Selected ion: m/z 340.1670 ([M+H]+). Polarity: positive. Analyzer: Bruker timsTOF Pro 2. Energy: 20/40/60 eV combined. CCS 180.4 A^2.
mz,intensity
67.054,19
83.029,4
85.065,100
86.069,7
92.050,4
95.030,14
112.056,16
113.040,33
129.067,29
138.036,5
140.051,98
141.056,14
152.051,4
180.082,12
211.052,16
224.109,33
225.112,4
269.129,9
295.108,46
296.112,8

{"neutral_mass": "339.1594", "precursor_ion": "C16H23FN3O4+", "fragments": "295.108 C14H16FN2O4+, 224.109 C12H15FNO2+, 211.052 C9H8FN2O3+, 140.051 C7H7FNO+, 129.067 C5H9N2O2+, 113.040 C6H6FO+, 85.065 C5H9O+, 67.054 C5H7+", "neutral_losses": "C2H7N (dimethylamine or ethylamine) to 295.108", "formula": "C16H22FN3O4", "rdbe": "7", "groups": "amide; imide; aniline nitrogen; urea; benzene ring; aryl fluoride", "smiles": "CCNC(=O)NC(=O)CNc1cc(F)ccc1OCC1CCCO1", "name": "3-ethyl-1-[2-({5-fluoro-2-[(oxolan-2-yl)methoxy]phenyl}amino)acetyl]urea"}
